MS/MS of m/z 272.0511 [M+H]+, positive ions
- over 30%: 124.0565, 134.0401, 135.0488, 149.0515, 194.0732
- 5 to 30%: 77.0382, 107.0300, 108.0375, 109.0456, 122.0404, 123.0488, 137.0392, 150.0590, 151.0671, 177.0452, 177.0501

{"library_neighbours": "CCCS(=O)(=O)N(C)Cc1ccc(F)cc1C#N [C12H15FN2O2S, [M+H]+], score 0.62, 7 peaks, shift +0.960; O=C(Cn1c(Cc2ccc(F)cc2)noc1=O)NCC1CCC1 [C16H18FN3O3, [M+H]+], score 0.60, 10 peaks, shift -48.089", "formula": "C10H10FN3O3S", "fragments": "194.0732 C9H9FN3O+, 151.0671 C8H8FN2+, 150.0590 C8H7FN2+, 149.0515 C8H6FN2+, 109.0456 C7H6F+", "rdbe": "7", "smiles": "Cc1ccc(F)cc1-c1nnc(NS(C)(=O)=O)o1", "instrument": "Bruker timsTOF Pro 2", "collision_energy": "40 eV", "ccs": "159.2"}
